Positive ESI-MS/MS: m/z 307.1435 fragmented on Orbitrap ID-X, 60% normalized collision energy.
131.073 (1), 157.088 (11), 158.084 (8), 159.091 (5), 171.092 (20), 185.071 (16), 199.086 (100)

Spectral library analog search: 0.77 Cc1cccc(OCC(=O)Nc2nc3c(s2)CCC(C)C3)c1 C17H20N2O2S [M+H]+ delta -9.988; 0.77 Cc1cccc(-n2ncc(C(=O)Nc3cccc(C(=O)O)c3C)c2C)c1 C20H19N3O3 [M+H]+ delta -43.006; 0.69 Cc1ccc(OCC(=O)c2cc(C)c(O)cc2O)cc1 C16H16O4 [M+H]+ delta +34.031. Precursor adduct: [M+H]+. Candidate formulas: C9H16F2N8O2 (-0.7 ppm), C14H19ClN6 (+0.8 ppm), C19H18N2O2 (-2.0 ppm), C10H20FN6O2P (-2.3 ppm), C12H23F4O2P (-3.1 ppm); 15 CHNOPSFCl formulas within 5 ppm. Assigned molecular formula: C19H18N2O2. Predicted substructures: amide, benzene ring, pyridine. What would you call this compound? N-(2-methylquinolin-5-yl)-2-(m-tolyloxy)acetamide. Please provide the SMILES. Cc1cccc(OCC(=O)Nc2cccc3nc(C)ccc23)c1.
